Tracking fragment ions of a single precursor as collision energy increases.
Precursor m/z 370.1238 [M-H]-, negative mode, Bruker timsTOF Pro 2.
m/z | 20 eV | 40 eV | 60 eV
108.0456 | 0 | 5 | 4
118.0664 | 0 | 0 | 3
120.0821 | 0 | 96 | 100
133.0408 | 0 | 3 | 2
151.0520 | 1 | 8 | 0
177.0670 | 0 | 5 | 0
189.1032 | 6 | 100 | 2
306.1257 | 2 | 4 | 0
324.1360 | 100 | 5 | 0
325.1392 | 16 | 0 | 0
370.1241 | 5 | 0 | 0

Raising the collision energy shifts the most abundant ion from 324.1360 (C18H18N3O3-) to 120.0821 (C8H10N-).
{"fragments": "324.1360 C18H18N3O3-; 189.1032 C11H13N2O-; 120.0821 C8H10N-", "formula": "C19H21N3O3S", "smiles": "Cc1ccc(C(=O)N2CSCC2C(=O)Nc2ccc(C)c(C)c2)c(=O)[nH]1"}
